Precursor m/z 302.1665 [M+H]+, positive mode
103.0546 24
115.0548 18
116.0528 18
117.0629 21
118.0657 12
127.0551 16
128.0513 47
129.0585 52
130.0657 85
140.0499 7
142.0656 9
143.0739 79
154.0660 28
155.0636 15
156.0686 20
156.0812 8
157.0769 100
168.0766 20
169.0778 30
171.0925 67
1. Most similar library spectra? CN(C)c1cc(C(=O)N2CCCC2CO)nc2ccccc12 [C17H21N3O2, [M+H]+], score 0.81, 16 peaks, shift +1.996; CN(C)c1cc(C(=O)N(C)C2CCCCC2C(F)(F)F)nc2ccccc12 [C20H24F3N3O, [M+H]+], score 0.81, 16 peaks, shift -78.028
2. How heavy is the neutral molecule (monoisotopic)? 301.1590
3. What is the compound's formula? C17H20FN3O
4. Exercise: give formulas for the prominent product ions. 157.0769 C7H10FN2O+; 143.0739 C7H10FNO+; 130.0657 C6H9FNO+
5. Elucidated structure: CC(C)(F)C(=O)N1CCN(c2cncc3ccccc23)CC1
6. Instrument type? Bruker timsTOF Pro 2
7. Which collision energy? 60 eV
8. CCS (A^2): 173.6
